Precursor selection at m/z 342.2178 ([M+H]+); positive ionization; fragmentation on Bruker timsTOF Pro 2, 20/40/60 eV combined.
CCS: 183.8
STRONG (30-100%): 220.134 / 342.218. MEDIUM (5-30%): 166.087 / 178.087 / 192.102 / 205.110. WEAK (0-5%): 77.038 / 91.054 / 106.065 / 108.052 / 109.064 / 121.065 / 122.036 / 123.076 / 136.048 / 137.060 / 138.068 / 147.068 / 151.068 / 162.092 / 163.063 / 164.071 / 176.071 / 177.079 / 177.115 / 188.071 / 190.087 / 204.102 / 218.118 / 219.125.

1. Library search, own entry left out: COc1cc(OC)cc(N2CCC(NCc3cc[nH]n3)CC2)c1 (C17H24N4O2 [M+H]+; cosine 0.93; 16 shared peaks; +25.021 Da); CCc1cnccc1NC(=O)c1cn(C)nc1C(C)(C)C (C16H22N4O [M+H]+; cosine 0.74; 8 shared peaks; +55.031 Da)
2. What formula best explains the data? C20H27N3O2
3. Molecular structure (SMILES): COc1cc(OC)cc(N2CCC(NC(C)c3ccccn3)CC2)c1
